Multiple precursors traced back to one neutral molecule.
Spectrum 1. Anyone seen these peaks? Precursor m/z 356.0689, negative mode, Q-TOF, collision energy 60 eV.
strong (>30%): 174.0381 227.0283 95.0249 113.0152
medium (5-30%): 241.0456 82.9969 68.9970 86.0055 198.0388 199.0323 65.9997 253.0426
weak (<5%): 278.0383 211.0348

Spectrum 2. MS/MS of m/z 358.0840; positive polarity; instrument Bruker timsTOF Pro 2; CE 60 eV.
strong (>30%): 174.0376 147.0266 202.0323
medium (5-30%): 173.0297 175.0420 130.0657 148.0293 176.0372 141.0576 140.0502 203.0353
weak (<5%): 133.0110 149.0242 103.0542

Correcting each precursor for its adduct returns 357.0762 from 356.0689 as [M-H]-; 357.0767 from 358.0840 as [M+H]+.
- Neutral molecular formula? C15H14F3N3O2S
- Key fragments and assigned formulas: from the [M-H]- precursor, 227.0283 C12H7N2OS-; 174.0381 C10H8NS-; 113.0152 C4H2FN2O-; 95.0249 C4H3N2O-; 68.9970 C3HO2-
- In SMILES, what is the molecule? Cc1nc(-c2cccs2)ccc1C(=O)NCC(=O)NCC(F)(F)F
- Name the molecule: 2-{[2-methyl-6-(thiophen-2-yl)pyridin-3-yl]formamido}-N-(2,2,2-trifluoroethyl)acetamide
